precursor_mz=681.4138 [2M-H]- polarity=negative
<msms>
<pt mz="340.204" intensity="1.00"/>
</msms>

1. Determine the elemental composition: C20H27N3O2
2. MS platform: Bruker timsTOF Pro 2
3. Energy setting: 40 eV
4. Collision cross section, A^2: 262.6
